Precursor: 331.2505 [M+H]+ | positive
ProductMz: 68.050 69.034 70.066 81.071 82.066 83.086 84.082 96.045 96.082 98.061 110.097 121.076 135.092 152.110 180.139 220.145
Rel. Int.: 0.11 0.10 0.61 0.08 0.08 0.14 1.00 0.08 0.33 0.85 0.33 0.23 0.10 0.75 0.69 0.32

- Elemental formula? C19H30N4O
- Can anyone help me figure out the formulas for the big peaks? 180.139 C11H18NO+, 98.061 C5H8NO+, 84.082 C5H10N+
- Diagnostic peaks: 84.082 = tetrahydropyridinium (piperidine type); 70.066 = pyrrolinium (proline/pyrrolidine immonium)
- Calc. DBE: 7
- Proposed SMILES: O=C(C1CCN(C2CCCCC2)C1)N1CCC(n2cccn2)CC1
- MS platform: Bruker timsTOF Pro 2
- CE: 60 eV
- CCS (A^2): 186.2
